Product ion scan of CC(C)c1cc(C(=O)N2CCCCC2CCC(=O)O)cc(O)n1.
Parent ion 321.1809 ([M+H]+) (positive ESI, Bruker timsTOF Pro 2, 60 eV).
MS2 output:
91.055,1.00 C7H7+
77.039,0.92 C6H5+
137.084,0.90 C8H11NO+
108.081,0.65 C7H10N+
93.071,0.57 C7H9+
93.058,0.43 C6H7N+
136.077,0.35 C8H10NO+
122.060,0.31 C7H8NO+
138.092,0.29 C8H12NO+
79.055,0.20 C6H7+
94.065,0.20 C6H8N+
81.070,0.18 C6H9+
118.066,0.16 C8H8N+
104.050,0.13 C7H6N+
92.050,0.12 C6H6N+
164.071,0.12 C9H10NO2+
CCS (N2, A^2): 176.4
